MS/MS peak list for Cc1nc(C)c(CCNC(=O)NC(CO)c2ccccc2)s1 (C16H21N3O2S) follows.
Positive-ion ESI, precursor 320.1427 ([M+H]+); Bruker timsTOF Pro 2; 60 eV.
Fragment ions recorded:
high: [77.039 / 103.054 / 127.045 / 140.053]
mid: [65.039 / 79.054 / 82.065 / 91.054 / 99.026 / 126.038 / 183.059]
low: [70.995 / 83.073 / 86.019 / 97.011]
Collision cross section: 166.0
